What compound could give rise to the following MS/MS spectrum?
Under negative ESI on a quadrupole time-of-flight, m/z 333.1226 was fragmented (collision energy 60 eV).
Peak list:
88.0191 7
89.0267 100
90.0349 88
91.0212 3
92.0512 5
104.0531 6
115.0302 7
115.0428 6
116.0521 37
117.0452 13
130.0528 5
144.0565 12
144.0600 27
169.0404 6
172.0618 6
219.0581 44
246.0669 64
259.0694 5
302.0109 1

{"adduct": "[M-H]-", "formula": "C16H14N8O", "smiles": "Cn1nnc2cc(C(=O)Nc3ccc(Cc4nnn[nH]4)cc3)ccc21"}
